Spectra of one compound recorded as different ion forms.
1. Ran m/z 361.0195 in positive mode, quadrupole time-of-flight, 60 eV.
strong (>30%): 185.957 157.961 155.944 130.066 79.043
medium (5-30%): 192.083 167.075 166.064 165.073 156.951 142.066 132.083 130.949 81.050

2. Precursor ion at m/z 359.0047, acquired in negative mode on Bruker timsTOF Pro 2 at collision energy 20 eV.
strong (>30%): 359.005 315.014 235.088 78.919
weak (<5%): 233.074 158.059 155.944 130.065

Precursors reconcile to 360.0122 from 361.0195 as [M+H]+, 360.0120 from 359.0047 as [M-H]-.
Question: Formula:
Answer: C16H13BrN2O3
Question: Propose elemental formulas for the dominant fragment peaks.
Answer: from the [M-H]- precursor, 315.014 C15H12BrN2O-; 235.088 C15H11N2O-; 78.919 Br-
Question: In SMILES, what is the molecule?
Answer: O=C(O)C1Cc2ccccc2CN1C(=O)c1cncc(Br)c1
Question: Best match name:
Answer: 2-(5-bromopyridine-3-carbonyl)-1,2,3,4-tetrahydroisoquinoline-3-carboxylic acid
